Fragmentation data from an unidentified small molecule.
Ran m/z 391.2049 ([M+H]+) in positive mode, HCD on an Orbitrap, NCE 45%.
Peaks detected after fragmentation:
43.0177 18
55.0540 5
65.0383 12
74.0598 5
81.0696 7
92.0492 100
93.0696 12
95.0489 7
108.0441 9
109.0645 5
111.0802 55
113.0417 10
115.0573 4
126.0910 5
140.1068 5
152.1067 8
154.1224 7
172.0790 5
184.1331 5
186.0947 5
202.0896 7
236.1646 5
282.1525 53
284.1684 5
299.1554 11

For [M+H]+ the neutral molecule weighs 391.2049 - 1.0073 = 390.1976.
formula_candidates=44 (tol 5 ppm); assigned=C21H30N2O3S; error=-0.2 ppm; rdbe=8
The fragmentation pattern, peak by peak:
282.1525 C15H24NO2S+, loss of C6H7NO
111.0802 C7H11O+, loss of C14H20N2O2S
92.0492 C6H6N+, loss of C15H25NO3S
65.0383 C5H5+, loss of C16H26N2O3S
43.0177 C2H3O+, loss of C19H28N2O2S
Rough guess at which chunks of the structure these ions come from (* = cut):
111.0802 *CC12COC(C)(C1)C2
So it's CC12CC(CN3CCOC4(CCS(=O)(=Nc5ccccc5)CC4)C3)(CO1)C2, which fits C21H30N2O3S.
